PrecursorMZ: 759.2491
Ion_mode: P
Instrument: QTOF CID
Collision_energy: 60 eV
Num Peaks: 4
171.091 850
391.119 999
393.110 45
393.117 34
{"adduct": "[2M+Na]+", "formula": "C21H21ClN2O2", "smiles": "O=C(C1CC12CCOc1ccc(Cl)cc12)N(Cc1ccccn1)C1CC1"}
